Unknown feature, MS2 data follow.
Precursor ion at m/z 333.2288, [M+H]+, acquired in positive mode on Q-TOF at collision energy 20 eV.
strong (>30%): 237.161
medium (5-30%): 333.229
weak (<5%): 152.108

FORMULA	C18H28N4O2
SMILES	CCN1CC(C(=O)N2CCCCC2Cn2nc(C)cc2C)CC1=O
